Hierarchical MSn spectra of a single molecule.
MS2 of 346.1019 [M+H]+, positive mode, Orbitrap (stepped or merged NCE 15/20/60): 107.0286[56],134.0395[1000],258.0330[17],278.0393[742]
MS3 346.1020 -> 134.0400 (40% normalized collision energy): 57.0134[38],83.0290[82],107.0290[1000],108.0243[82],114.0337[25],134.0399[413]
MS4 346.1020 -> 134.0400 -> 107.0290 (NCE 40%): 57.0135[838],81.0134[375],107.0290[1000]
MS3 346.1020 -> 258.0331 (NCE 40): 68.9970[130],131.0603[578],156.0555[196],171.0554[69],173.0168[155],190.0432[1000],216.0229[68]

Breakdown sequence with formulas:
C17H17FN3O2S+ -(C9H12N2O2S)-> C8H5FN+ -(CHN)-> C7H4F+
C17H17FN3O2S+ -(C5H9F)-> C12H8N3O2S+
1. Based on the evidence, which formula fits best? C17H16FN3O2S
2. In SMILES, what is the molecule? C(#N)c1ccc(F)c(CSc2nc(O)cc(=O)n2C2CCCC2)c1
